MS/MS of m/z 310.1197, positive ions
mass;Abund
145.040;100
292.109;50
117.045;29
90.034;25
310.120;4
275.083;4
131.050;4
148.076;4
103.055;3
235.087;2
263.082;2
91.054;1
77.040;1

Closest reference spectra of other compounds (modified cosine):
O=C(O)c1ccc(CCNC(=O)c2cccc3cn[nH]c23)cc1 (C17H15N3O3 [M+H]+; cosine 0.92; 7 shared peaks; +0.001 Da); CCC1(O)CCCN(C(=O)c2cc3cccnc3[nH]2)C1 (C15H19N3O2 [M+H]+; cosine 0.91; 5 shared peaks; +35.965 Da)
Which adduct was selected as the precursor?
[M+H]+
Candidate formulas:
C17H15N3O3 (+3.5 ppm), C15H12FN7 (-4.5 ppm), C12H21FNO5P (-5.5 ppm), C13H21ClFNO4 (-6.1 ppm); 38 CHNOPSFCl formulas within 10 ppm
What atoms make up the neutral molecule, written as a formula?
C17H15N3O3
Report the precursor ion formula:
C17H16N3O3+
Losses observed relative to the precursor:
H2O (water) to 292.109
Unsaturation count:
12
Best-matching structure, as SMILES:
O=C(O)c1cccc(CCNC(=O)c2cccc3cn[nH]c23)c1
Instrument:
Bruker timsTOF Pro 2
CE:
20/40/60 eV combined
